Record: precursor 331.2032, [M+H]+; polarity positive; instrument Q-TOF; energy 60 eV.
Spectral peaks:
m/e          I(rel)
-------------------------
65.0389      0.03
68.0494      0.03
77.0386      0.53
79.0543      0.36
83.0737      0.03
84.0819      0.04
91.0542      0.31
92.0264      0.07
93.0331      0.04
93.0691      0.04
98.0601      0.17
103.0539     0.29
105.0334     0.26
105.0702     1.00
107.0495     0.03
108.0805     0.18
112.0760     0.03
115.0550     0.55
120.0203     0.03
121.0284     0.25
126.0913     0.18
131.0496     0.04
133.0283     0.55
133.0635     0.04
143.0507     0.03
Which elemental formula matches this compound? C19H26N2O3. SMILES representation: C=CCOc1ccccc1C(=O)N1CCC(N2CCC(O)C2)CC1.
